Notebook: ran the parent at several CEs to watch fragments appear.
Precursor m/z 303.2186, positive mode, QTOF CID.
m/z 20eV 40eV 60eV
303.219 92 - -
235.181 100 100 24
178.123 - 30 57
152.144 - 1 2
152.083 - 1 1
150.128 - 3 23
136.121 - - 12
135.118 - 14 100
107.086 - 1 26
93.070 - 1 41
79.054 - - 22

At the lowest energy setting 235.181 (C14H23N2O+) is the base peak; at the highest, 135.118 (C10H15+) is.
1. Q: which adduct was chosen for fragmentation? [M+H]+
2. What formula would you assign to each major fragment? 235.181 C14H23N2O+; 178.123 C11H16NO+; 150.128 C10H16N+; 135.118 C10H15+; 107.086 C8H11+; 93.070 C7H9+; 79.054 C6H7+
3. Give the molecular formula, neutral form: C17H26N4O
4. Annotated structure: C1C2CC3CC(C2)CN(C(=O)NCCCn2ccnc2)C1C3
5. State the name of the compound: N-[3-(1H-imidazol-1-yl)propyl]-4-azatricyclo[4.3.1.1,3,8]undecane-4-carboxamide
